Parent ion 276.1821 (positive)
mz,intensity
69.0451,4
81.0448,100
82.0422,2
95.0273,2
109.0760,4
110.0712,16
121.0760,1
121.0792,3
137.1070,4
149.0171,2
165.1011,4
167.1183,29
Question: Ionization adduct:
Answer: [M+H]+
Question: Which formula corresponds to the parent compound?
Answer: C14H21N5O
Question: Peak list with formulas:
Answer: 167.1183 C9H15N2O+; 110.0712 C5H8N3+; 81.0448 C4H5N2+
Question: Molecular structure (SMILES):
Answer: CCn1nccc1C1OCCC1CNCc1ncc[nH]1
Question: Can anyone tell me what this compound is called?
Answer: {[(2R,3S)-2-(1-ethyl-1H-pyrazol-5-yl)oxolan-3-yl]methyl}[(1H-imidazol-2-yl)methyl]amine
Question: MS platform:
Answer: Bruker timsTOF Pro 2
Question: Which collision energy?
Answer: 40 eV
Question: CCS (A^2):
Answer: 162.1
